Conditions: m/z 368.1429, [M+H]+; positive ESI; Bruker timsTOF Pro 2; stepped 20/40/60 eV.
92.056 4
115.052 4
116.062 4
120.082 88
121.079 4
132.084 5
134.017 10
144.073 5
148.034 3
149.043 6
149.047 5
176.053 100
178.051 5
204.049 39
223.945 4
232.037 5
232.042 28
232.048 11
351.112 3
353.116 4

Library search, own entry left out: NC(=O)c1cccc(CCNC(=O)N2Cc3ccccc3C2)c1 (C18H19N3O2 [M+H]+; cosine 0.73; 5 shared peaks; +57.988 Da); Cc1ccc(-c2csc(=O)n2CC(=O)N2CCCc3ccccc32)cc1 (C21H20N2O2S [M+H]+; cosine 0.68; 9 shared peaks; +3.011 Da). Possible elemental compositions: C18H15F2N7 (-0.2 ppm), C20H21N3O2S (+0.5 ppm), C12H22FN5O5S (+8.3 ppm); 86 CHNOPSFCl formulas within 10 ppm. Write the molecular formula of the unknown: C20H21N3O2S. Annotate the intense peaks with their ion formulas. 353.116 C19H19N3O2S+, 232.042 C12H10NO2S+, 204.049 C11H10NOS+, 176.053 C10H10NS+, 120.082 C8H10N+. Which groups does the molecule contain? amide, primary amine, benzene ring, thiazole. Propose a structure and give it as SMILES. Cc1sc(=O)n(CC(=O)N(C)c2ccc(CN)cc2)c1-c1ccccc1.
